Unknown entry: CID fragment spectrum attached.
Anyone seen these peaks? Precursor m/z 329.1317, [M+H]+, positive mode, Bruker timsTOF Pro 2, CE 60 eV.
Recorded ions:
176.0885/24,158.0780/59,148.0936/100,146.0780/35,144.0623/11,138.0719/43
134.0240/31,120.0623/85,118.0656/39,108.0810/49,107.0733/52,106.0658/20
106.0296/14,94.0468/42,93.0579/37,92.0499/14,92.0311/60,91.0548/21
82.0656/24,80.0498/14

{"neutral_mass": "328.1235", "precursor_ion": "C15H19F2N2O4+", "fragments": "158.0780 C8H10F2N+, 148.0936 C7H12F2N+, 138.0719 C8H9FN+, 120.0623 C5H8F2N+, 108.0810 C7H10N+, 107.0733 C7H9N+, 94.0468 C3H6F2N+, 92.0311 C3H4F2N+", "formula": "C15H18F2N2O4", "rdbe": "7", "groups": "carboxylic acid; amide; phenol; tertiary amine; benzene ring; piperidine", "smiles": "O=C(O)c1cc(NC(=O)C2CCN(CC(F)F)CC2)ccc1O"}
